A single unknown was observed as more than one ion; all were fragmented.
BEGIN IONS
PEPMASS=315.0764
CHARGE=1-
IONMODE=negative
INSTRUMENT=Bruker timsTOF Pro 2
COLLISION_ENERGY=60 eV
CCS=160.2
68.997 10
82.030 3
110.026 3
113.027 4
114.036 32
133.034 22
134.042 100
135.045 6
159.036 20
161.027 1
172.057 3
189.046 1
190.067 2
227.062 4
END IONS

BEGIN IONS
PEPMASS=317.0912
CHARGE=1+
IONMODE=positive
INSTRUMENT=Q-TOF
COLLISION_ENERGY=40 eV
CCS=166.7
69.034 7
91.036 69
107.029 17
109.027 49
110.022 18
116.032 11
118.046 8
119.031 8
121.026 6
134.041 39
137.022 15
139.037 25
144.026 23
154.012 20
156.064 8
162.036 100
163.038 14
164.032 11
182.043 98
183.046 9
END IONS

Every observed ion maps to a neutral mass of 316.0837 from 315.0764 as [M-H]-, 316.0839 from 317.0912 as [M+H]+.
{"formula": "C14H12F4N2O2", "fragments": "from the [M-H]- precursor, 159.036 C9H4FN2-, 134.042 C8H5FN-, 133.034 C5H5F2NO-, 114.036 C5H5FNO-, 68.997 CF3-", "smiles": "O=C(c1cc2c(F)cccc2[nH]1)N1CCC(O)(C(F)(F)F)C1"}
